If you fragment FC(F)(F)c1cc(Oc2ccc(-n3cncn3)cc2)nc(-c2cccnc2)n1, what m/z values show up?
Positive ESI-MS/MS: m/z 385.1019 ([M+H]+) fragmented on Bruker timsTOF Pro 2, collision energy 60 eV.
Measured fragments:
mz,intensity
90.034,13
105.045,100
198.041,58
213.051,14
221.083,25
224.044,24
316.074,20
358.092,75
CCS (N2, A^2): 186.8
